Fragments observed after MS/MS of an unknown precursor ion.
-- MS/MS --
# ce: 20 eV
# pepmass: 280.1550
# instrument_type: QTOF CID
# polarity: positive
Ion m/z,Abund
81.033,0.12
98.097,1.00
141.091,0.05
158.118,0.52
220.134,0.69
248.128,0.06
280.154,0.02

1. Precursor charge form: [M+H]+
2. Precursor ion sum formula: C15H22NO4+
3. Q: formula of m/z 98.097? C6H12N+
4. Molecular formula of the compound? C15H21NO4
5. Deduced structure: C1CCCC(NC(=O)CCc2ccco2)(C(=O)OC)C1
